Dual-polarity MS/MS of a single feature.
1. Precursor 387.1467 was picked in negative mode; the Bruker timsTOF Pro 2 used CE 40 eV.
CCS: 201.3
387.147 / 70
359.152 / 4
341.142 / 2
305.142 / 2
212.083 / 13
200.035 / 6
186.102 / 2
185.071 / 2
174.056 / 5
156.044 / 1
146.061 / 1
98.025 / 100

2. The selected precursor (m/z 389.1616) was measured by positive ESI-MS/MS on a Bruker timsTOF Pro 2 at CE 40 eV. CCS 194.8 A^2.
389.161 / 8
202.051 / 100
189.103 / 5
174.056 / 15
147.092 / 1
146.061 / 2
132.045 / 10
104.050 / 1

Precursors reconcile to 388.1540 from 387.1467 as [M-H]-, 388.1543 from 389.1616 as [M+H]+.
- Formula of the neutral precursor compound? C22H20N4O3
- Major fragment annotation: from the [M-H]- precursor, 359.152 C21H19N4O2-; 212.083 C12H10N3O-; 200.035 C11H6NO3-; 174.056 C10H8NO2-; 98.025 C4H4NO2-
- Resolved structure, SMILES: c1ccc(N2C(=O)CCC2=O)cc1C(=O)Nc1cc(C)nn1-c1ccc(C)cc1
